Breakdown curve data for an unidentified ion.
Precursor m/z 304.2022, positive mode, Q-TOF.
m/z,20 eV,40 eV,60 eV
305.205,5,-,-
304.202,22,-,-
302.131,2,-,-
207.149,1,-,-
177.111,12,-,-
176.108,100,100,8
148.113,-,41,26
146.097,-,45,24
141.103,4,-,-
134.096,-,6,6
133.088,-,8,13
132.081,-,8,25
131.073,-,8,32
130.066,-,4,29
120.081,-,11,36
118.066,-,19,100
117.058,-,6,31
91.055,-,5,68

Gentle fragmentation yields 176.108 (C11H14NO+) as the main ion, while stronger fragmentation makes 118.066 (C8H8N+) the main ion.
Question: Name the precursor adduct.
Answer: [M+H]+
Question: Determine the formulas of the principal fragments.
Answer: 176.108 C11H14NO+; 148.113 C10H14N+; 146.097 C10H12N+; 133.088 C9H11N+; 132.081 C9H10N+; 131.073 C9H9N+; 130.066 C9H8N+; 120.081 C8H10N+
Question: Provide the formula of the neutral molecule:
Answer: C17H25N3O2
Question: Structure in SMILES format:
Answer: CN(Cc1ccccc1N1CCOCC1)C(=O)NCC1CC1
